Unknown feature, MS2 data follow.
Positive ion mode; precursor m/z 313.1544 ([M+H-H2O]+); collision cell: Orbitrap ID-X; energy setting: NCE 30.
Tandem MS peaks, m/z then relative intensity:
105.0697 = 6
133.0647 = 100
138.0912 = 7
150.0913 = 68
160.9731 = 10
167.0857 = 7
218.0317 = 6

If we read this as [M+H-H2O]+, the neutral should be 313.1544 + 17.0033 = 330.1577 Da.
There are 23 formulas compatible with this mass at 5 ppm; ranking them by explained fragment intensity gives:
C18H22N2O4 -0.8 ppm, 92%
C12H23N6O3P +2.3 ppm, 92%
C13H23ClN6O2 +1.8 ppm, 89%
Fragment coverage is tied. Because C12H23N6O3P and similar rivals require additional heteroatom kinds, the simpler C18H22N2O4 is chosen (-0.8 ppm; RDBE 9).
Formulas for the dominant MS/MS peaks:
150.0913 C9H12NO+, loss of C9H9NO2
138.0912 C8H12NO+, loss of C10H9NO2
133.0647 C9H9O+, loss of C9H12N2O2
105.0697 C8H9+, loss of C10H12N2O3
Matched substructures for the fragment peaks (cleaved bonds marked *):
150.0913 *NCC1(*)CCCc2occc21
138.0912 *Nc1ccc(OCC)cc1
133.0647 *CC1(*)CCCc2occc21
Result: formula C18H22N2O4, SMILES CCOc1ccc(NC(=O)NCC2(O)CCCc3occc32)cc1
